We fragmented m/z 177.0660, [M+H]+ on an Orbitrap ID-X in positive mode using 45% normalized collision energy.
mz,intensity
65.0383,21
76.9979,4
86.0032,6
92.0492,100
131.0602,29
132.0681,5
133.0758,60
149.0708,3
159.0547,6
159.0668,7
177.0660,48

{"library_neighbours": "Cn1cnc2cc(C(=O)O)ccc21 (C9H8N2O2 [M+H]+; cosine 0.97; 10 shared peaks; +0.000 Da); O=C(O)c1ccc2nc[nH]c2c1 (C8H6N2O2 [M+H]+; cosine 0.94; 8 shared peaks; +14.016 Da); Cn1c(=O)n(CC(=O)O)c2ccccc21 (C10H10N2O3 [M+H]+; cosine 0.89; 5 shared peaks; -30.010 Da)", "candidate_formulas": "C9H8N2O2 (+0.8 ppm)", "formula": "C9H8N2O2", "precursor_ion": "C9H9N2O2+", "fragments": "159.0547 C9H7N2O+, 149.0708 C8H9N2O+, 133.0758 C8H9N2+, 132.0681 C8H8N2+, 131.0602 C8H7N2+", "neutral_losses": "H2O (water) to 159.0547, CO (carbon monoxide) to 149.0708, CO2 (carbon dioxide) to 133.0758, CH2O2 (formic acid (or H2O + CO)) to 131.0602", "groups": "carboxylic acid, benzene ring, imidazole", "smiles": "Cc1nc2ccc(C(=O)O)cc2[nH]1"}
